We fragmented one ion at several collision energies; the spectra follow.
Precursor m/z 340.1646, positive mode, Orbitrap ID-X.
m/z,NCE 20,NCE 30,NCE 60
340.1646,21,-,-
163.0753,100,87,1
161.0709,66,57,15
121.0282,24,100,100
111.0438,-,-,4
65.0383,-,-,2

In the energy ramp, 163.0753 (C10H11O2+) starts as the base peak and 121.0282 (C7H5O2+) ends as it.
Precursor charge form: [M+H]+. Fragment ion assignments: 163.0753 C10H11O2+; 161.0709 C9H9N2O+; 121.0282 C7H5O2+. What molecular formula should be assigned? C19H21N3O3. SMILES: c1(-c2cc(CNC(=O)c3ccc(OC(C)C)cc3)nn2C)ccco1.
